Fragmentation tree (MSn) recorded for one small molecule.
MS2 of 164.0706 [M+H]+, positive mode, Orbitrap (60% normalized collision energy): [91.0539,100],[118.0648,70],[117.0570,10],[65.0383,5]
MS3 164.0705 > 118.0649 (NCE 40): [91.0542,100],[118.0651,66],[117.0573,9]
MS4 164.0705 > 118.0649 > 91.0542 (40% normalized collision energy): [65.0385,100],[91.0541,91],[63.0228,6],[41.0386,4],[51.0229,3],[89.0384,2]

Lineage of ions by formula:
C9H10NO2+ -(CH2O2)-> C8H8N+ -(CHN)-> C7H7+
1. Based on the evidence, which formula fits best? C9H9NO2
2. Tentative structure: O=C(O)C1CNc2ccccc21
3. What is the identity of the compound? Indoline-3-carboxylic acid
